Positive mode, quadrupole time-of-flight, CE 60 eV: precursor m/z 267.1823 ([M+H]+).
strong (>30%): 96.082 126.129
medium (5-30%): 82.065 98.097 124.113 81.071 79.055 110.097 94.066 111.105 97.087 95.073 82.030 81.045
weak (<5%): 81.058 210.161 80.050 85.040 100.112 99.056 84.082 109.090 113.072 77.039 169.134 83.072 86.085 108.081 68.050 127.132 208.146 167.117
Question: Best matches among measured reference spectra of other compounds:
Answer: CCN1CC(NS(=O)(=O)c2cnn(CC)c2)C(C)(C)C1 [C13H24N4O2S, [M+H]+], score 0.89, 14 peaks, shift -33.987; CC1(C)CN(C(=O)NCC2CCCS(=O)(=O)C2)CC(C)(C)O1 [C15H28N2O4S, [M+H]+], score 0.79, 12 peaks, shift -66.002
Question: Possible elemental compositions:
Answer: C10H23FN4O3 (-1.5 ppm), C13H22N4O2 (+2.8 ppm), C11H27N2O3P (-3.4 ppm); 7 CHNOPSFCl formulas within 10 ppm
Question: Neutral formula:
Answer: C13H22N4O2
Question: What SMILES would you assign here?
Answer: CCN1CC(NC(=O)Cc2nonc2C)C(C)(C)C1
